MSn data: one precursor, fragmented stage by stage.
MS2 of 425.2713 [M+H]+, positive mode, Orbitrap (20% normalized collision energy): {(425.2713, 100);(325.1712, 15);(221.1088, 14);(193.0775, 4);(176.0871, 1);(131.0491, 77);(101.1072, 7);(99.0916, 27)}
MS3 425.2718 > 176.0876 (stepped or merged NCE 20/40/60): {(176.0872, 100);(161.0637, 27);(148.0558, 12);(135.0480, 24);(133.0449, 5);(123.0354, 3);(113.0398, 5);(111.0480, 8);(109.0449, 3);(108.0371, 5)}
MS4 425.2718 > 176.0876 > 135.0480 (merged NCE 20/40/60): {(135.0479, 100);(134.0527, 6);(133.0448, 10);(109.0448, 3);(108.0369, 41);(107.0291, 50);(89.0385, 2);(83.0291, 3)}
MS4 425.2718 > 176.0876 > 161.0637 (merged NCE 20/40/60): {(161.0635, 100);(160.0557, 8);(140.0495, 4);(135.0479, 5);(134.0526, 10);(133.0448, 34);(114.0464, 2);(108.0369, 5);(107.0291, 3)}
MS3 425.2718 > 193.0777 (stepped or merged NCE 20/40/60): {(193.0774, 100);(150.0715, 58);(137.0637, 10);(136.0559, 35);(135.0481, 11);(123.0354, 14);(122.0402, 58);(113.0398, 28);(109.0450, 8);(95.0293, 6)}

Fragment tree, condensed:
C25H34FN4O+ -(C14H23N3O)-> C11H11FN+ -(C3H5)-> C8H6FN+
C25H34FN4O+ -(C14H23N3O)-> C11H11FN+ -(CH3)-> C10H8FN+
C25H34FN4O+ -(C15H24N2)-> C10H10FN2O+
Candidate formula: C25H33FN4O
Which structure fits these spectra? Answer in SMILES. CC1CN(Cc2ccc(CC(=O)N3CCC(Nc4cccc(F)c4)CC3)cc2)CCN1
Chemical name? Camicinal
